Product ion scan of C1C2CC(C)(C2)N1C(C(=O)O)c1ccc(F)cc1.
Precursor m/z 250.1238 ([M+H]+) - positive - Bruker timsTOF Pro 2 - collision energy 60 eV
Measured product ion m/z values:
# mz,RelativeIntensity,Ion
74.0160,0.02,
75.0235,0.05,
77.0390,0.75,C6H5+
79.0545,0.18,C6H7+
81.0705,0.10,C6H9+
82.0658,0.02,C5H8N+
95.0294,0.27,C6H4F+
96.0376,0.02,C6H5F+
97.0452,1.00,C6H6F+
109.0452,0.05,C7H6F+
125.0402,0.12,C7H6FO+
